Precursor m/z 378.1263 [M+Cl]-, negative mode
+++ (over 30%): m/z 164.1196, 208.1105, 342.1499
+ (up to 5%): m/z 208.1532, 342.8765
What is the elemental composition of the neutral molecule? C15H25N3O4S. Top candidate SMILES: Cc1nc(C2CCCN(S(=O)(=O)CCC(C)C)C2)[nH]c1C(=O)O. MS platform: Bruker timsTOF Pro 2. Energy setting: 20/40/60 eV combined. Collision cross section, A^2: 182.8.
